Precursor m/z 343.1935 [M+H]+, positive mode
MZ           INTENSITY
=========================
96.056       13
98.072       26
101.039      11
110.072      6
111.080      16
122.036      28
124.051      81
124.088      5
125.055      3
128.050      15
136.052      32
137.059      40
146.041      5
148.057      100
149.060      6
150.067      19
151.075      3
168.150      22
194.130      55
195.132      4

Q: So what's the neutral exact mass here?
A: 342.1856
Q: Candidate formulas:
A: C19H23FN4O (+1.9 ppm), C14H26N6O2S (+7.1 ppm), C13H28ClFN4O3 (+8.3 ppm), C9H27ClN10S (+9.6 ppm); 42 CHNOPSFCl formulas within 10 ppm
Q: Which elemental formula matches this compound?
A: C19H23FN4O
Q: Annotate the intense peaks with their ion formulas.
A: 194.130 C10H16N3O+; 148.057 C9H7FN+; 137.059 C6H7N3O+; 136.052 C6H6N3O+; 124.051 C5H6N3O+
Q: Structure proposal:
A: CC(C)CCc1cc(NC(=O)Cc2c[nH]c3cc(F)ccc23)n(C)n1
Q: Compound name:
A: 2-(6-fluoro-1H-indol-3-yl)-N-[1-methyl-3-(3-methylbutyl)-1H-pyrazol-5-yl]acetamide
Q: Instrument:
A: Bruker timsTOF Pro 2
Q: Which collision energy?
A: 60 eV
Q: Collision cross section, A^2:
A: 190.2
